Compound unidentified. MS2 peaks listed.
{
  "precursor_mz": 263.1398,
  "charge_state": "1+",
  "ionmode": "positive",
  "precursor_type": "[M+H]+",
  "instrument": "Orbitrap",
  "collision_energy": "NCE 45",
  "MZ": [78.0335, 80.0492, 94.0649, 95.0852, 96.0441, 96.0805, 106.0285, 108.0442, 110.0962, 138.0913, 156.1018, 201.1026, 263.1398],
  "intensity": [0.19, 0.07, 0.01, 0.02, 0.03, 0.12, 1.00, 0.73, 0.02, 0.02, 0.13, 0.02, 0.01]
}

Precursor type [M+H]+; M(neutral) = 263.1398 - 1.0073 = 262.1325 Da.
Candidate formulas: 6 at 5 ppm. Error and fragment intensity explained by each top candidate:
C7H18N8OS +0.4 ppm, 56%
C11H19FN2O4 -1.4 ppm, 19%
C14H18N2O3 +3.0 ppm, 100%
C7H18N8OS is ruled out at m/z 201.1026, a fragment that C14H18N2O3 explains as C12H13N2O+.
The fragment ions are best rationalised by C14H18N2O3 (delta +3.0 ppm, RDBE 7).
Peak-by-peak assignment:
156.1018 C8H14NO2+, loss of C6H5NO
108.0442 C6H6NO+, loss of C8H13NO2
106.0285 C6H4NO+, loss of C8H15NO2
96.0805 C6H10N+, loss of C8H9NO3
96.0441 C5H6NO+, loss of C9H13NO2
80.0492 C5H6N+, loss of C9H13NO3
78.0335 C5H4N+, loss of C9H15NO3
Fragmentation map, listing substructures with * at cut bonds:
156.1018 *N1CCCC(CCC(=O)O)C1
108.0442 *C(=O)c1cccnc1
106.0285 *C(=O)c1cccnc1
96.0805 *CC1CCCN(*)C1
Candidate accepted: O=C(O)CCC1CCCN(C(=O)c2cccnc2)C1, C14H18N2O3.
